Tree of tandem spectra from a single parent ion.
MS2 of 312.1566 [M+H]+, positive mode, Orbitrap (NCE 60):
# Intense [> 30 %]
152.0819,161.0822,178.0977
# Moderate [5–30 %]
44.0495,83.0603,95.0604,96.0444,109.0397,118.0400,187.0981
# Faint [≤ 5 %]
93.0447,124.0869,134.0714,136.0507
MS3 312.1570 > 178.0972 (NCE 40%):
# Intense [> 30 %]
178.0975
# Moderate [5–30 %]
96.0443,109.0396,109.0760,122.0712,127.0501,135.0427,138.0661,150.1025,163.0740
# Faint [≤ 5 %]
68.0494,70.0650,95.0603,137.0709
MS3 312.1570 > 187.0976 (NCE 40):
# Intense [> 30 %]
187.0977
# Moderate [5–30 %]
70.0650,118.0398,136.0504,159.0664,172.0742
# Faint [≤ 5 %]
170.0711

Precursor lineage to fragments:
C15H18N7O+ -(C6H6N4)-> C9H12N3O+
C15H18N7O+ -(C5H7N3O)-> C10H11N4+
What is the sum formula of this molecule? C15H17N7O
Structure, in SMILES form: n1cnc(N2CCN(c3nccc(OC)n3)CC2)c2cc[nH]c12
